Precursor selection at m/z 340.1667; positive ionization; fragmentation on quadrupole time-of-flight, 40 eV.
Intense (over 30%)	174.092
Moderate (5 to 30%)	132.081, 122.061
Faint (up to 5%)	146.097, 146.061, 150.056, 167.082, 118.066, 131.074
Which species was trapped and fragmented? [M+H]+. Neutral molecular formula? C19H21N3O3. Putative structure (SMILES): O=C(Cc1cccc(OC)n1)NC(C)c1ccc2c(c1)CCC(=O)N2.
